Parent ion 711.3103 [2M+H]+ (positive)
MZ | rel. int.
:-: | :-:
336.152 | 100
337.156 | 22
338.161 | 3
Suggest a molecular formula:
C17H20F3N3O2
MS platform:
Bruker timsTOF Pro 2
Collision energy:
40 eV
Collision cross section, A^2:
258.8
